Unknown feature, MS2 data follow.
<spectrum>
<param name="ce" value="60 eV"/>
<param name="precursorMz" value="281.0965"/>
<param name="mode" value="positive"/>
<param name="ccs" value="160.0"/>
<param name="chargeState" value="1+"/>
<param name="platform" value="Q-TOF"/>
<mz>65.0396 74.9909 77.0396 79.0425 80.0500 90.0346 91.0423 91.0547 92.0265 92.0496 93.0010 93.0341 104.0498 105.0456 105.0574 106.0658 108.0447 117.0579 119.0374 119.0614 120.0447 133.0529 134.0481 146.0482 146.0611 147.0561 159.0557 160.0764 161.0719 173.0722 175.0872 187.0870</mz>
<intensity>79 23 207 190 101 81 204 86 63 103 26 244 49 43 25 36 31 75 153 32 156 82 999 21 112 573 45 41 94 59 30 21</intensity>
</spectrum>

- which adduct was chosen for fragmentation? [M+H]+
- Which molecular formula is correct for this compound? C13H16N2O3S
- Translate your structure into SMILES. C1CN(c2nc3ccccc3o2)CC(C)CS1(=O)=O
